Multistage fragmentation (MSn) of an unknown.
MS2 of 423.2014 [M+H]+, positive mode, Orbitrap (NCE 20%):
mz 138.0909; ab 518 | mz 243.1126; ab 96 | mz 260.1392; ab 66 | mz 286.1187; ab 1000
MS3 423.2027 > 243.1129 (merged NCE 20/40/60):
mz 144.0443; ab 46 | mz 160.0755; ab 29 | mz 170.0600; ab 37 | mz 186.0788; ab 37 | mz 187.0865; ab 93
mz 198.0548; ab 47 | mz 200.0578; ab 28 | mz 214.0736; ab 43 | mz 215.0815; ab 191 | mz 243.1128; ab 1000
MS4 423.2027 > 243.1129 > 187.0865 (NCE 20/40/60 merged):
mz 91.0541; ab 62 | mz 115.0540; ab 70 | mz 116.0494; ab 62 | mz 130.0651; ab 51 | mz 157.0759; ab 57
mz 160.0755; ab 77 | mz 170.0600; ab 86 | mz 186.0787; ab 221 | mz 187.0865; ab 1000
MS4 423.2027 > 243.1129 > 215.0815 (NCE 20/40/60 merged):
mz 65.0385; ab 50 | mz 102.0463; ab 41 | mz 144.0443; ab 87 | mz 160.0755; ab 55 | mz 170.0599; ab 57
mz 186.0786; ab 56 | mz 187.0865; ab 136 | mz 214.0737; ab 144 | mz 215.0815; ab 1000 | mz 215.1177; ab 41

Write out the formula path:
C23H27N4O4+ -(C9H12N2O2)-> C14H15N2O2+ -(C3H4O)-> C11H11N2O+
C23H27N4O4+ -(C9H12N2O2)-> C14H15N2O2+ -(C2H4)-> C12H11N2O2+
FORMULA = C23H26N4O4
SMILES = CCOc1ccc(-c2ccc(=O)n(CCNC(=O)Nc3cc(C)ccc3OC)n2)cc1
